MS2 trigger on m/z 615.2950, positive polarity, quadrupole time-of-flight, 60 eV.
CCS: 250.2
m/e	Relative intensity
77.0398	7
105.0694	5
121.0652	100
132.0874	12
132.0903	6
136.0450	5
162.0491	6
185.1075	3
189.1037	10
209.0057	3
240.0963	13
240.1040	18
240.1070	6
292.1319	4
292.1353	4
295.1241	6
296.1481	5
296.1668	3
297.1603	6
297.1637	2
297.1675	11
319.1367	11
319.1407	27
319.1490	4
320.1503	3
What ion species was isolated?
[2M+Na]+
What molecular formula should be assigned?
C18H20N2O2
Sum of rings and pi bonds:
10
Functional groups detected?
amide, methoxy, aniline nitrogen, benzene ring
Known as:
4-{[(4-methoxyphenyl)methyl]amino}-N-(prop-2-en-1-yl)benzamide
Compound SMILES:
C=CCNC(=O)c1ccc(NCc2ccc(OC)cc2)cc1
